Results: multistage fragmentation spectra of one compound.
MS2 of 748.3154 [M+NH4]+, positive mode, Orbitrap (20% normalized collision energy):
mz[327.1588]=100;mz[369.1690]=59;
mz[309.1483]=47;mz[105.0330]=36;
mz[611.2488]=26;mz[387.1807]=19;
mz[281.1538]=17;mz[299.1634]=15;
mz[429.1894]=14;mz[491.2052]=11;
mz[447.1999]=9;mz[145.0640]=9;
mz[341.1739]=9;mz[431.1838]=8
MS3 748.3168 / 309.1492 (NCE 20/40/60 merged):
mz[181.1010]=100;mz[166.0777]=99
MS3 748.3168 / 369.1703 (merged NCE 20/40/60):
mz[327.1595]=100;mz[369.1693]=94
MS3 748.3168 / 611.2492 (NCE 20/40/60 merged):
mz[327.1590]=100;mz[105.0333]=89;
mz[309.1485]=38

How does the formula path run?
C37H50NO15+, minus C4H11NO4 gives C33H39O11+
Molecular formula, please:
C37H46O15
Annotated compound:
Kansuinin A
What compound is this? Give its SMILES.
C=C1C(OC(C)=O)C(OC(=O)c2ccccc2)C(OC(C)=O)C(C)(C)C2OC(O)(C(C)C2=O)C2(OC(C)=O)CC(C)C(OC(C)=O)C2C1OC(C)=O
List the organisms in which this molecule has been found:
Euphorbia kansui
